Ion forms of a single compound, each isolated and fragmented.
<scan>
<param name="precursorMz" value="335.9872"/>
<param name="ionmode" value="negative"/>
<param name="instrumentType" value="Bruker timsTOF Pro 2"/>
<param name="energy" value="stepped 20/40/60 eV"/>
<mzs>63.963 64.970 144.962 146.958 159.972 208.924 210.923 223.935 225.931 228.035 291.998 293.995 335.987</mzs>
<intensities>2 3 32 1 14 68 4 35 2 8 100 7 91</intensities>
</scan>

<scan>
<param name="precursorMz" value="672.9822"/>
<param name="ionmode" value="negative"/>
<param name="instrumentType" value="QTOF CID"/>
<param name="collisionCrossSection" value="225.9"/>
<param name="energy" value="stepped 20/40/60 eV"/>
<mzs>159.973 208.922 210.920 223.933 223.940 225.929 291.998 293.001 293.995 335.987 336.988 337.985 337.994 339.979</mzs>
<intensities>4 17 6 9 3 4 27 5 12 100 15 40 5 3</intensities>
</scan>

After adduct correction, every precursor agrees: 336.9945 from 335.9872 as [M-H]-, 336.9947 from 672.9822 as [2M-H]-.
{"formula": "C12H13Cl2NO4S", "fragments": "from the [M-H]- precursor, 291.998 C11H12Cl2NO2S-, 223.935 C6H4Cl2NO2S-, 208.924 C6H3Cl2O2S-, 144.962 C6H3Cl2-", "smiles": "N1(S(=O)(=O)c2cc(Cl)cc(Cl)c2)CCC(C(=O)O)CC1", "name": "1-(3,5-dichlorobenzenesulfonyl)piperidine-4-carboxylic acid"}
